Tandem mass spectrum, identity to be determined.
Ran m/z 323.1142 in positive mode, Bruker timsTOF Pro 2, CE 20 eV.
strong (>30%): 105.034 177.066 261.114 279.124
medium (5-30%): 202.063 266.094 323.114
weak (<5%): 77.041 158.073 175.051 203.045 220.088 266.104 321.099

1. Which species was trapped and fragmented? [M+H]+
2. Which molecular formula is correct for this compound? C17H14N4O3
3. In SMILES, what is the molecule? O=c1oc2ccc(NCc3noc(-c4ccccc4)n3)cc2n1C
4. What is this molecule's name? 3-methyl-5-{[(5-phenyl-1,2,4-oxadiazol-3-yl)methyl]amino}-2,3-dihydro-1,3-benzoxazol-2-one
